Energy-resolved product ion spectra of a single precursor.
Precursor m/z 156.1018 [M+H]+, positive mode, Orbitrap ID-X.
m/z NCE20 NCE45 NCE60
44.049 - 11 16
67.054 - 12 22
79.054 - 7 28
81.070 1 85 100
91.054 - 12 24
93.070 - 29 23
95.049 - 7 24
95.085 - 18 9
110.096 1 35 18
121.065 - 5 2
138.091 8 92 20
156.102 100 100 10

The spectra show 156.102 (C8H14NO2+) as the strongest signal at low energy, with 81.070 (C6H9+) taking its place at high energy.
1. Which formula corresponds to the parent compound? C8H13NO2
2. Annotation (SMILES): N1CC2CCC(C1)C2C(=O)O
3. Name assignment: 3-AZABICYCLO[3.2.1]OCTANE-8-CARBOXYLIC ACID
